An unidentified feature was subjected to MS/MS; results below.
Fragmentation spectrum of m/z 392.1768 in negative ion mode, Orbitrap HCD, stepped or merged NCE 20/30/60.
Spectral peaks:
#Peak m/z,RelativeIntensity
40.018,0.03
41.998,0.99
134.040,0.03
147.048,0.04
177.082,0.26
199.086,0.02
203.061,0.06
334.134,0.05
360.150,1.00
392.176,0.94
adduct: [M-H]-
neutral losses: CH4O (methanol) to 360.150
diagnostic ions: 41.998 = cyanate
formula: C23H24FN3O2
groups: amide, methoxy, benzene ring, indole, aryl fluoride
smiles: COCCn1cc(CC(=O)NCCc2c[nH]c3ccc(F)cc23)c2ccccc21
name: N-[2-(5-fluoro-1H-indol-3-yl)ethyl]-2-[1-(2-methoxyethyl)-1H-indol-3-yl]acetamide
